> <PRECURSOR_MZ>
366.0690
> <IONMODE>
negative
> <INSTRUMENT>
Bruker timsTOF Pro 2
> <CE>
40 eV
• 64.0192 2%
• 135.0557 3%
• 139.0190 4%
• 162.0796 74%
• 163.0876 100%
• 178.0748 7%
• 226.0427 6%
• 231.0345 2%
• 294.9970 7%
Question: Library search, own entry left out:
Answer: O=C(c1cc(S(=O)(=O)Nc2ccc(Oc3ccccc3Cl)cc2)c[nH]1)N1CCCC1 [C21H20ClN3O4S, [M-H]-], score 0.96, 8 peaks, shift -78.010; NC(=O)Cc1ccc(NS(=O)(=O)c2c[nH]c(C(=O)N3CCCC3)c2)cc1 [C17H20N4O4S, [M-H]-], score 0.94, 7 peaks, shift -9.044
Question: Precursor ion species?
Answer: [M-H]-
Question: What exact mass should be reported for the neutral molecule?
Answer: 367.0757
Question: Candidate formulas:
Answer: C12H21Cl2F2NO5 (-0.6 ppm), C16H18ClN3O3S (+1.5 ppm), C27H10FN (-9.4 ppm), C12H14FN9S2 (-9.5 ppm); 140 CHNOPSFCl formulas within 10 ppm
Question: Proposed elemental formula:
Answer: C16H18ClN3O3S
Question: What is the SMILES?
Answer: Cc1ccc(NS(=O)(=O)c2c[nH]c(C(=O)N3CCCC3)c2)cc1Cl
